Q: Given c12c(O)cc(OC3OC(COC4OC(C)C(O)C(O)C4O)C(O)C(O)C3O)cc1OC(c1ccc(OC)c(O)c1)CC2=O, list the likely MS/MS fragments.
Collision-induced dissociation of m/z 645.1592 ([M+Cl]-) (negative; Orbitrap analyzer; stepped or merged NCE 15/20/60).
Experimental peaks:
'125.0242' '68' (C6H5O3-); '134.0370' '71' (C8H6O2-); '151.0034' '187' (C7H3O4-); '164.0112' '326' (C8H4O4-); '174.0318' '81' (C10H6O3-); '199.0396' '72'; '201.0187' '60' (C11H5O4-); '242.0576' '128' (C14H10O4-); '257.0811' '55' (C15H13O4-); '286.0468' '135'; '301.0701' '1000'; '609.1815' '125' (C28H33O15-)
